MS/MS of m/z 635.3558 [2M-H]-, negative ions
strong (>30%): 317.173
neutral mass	318.1804
formula	C15H22N6O2
instrument	Bruker timsTOF Pro 2
collision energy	20 eV
